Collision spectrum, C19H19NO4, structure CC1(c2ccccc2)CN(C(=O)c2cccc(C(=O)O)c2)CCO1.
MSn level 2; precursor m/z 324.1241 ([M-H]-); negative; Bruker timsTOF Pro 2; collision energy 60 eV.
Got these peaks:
| m/z | rel. int. |
|---|---|
| 183.009 | 3 |
| 146.058 | 6 |
| 142.066 | 34 |
| 133.066 | 68 |
| 130.067 | 11 |
| 121.029 | 46 |
| 119.050 | 13 |
| 116.052 | 3 |
| 105.071 | 6 |
| 77.039 | 100 |
